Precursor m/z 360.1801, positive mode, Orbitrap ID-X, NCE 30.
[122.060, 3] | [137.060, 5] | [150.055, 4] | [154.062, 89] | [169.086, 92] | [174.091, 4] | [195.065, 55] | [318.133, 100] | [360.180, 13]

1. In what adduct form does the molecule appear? [M+H]+
2. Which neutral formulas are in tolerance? C20H25NO5 (-1.3 ppm), C16H21F4N5 (-1.4 ppm), C13H25N7O3S (-3.2 ppm), C14H30ClNO7 (+4.9 ppm); 27 CHNOPSFCl formulas within 5 ppm
3. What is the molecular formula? C20H25NO5
4. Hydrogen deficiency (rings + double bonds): 9
5. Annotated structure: COc1cc(C(=O)Nc2cc(C)c(O)cc2C(C)C)cc(OC)c1OC
